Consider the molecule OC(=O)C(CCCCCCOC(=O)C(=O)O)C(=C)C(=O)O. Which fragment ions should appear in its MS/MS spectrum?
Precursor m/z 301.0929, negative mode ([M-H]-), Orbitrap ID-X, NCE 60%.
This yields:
{44.9978: 86 = CHO2- / 139.1127: 100 = C9H15O- / 185.1182: 28 = C10H17O3-}
